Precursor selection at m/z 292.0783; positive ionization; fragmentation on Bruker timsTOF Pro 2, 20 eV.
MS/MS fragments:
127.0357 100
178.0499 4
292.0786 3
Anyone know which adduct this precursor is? [M+H]+. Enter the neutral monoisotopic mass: 291.0707. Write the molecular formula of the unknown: C15H11F2NO3. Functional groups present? lactam; benzene ring; aryl fluoride. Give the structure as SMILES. O=C1COc2cccc(OCc3ccc(F)c(F)c3)c2N1.
